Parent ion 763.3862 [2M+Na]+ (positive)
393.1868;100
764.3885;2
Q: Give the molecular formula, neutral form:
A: C18H25F3N4O
Q: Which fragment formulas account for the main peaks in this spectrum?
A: 393.1868 C18H25F3N4NaO+
Q: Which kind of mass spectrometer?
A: Bruker timsTOF Pro 2
Q: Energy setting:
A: 20 eV
Q: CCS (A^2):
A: 270.9
